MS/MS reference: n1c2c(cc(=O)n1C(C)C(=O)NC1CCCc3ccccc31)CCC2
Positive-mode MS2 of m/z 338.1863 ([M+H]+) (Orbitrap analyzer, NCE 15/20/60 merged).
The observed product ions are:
large (30-100%): 131.0853	163.0864	191.0813. medium (5-30%): 91.0539	208.1080. small (0-5%): 137.0706	338.1856.
